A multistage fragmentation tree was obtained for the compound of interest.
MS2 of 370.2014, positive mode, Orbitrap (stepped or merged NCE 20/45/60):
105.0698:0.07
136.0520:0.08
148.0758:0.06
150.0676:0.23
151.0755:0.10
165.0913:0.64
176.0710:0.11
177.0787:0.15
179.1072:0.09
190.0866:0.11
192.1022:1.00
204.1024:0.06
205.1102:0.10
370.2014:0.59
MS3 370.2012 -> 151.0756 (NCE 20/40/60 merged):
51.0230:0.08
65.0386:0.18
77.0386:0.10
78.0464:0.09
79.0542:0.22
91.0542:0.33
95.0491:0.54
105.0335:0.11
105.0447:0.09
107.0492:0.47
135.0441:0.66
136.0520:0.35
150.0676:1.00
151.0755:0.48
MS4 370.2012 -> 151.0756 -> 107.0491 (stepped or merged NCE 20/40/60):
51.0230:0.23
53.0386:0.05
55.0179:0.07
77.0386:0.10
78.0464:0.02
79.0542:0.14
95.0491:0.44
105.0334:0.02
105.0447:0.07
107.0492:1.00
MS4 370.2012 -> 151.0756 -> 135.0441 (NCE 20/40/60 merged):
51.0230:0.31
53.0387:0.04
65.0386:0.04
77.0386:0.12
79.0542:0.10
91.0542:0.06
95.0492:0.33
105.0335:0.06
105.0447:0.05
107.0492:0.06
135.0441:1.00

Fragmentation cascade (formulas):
C22H28NO4+ -(C13H17NO2)-> C9H11O2+ -(C2H4O)-> C7H7O+
C22H28NO4+ -(C13H17NO2)-> C9H11O2+ -(CH4)-> C8H7O2+
adduct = [M+H]+
formula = C22H27NO4
class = Alkaloids and derivatives / Protoberberine alkaloids and derivatives
smiles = c1(OC)cc2c(cc1OC)CCN1Cc3c(ccc(OC)c3OC)C(C)C21
name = Corydaline
reported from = Corydalis yanhusuo, Corydalis cava and 16 more
